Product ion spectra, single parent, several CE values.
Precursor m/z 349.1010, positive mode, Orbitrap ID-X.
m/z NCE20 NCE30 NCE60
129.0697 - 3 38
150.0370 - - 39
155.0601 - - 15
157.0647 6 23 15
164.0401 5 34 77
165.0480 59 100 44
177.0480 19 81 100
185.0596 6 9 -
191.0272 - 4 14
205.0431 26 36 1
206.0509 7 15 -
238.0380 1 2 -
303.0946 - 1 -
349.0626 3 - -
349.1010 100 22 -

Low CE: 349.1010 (C20H17N2O2S+) most intense. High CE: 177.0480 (C9H9N2S+) most intense.
Which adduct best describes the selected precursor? [M+H]+. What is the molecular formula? C20H16N2O2S. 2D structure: Cc1cccc2sc(NC(=O)COc3ccc4ccccc4c3)nc12.
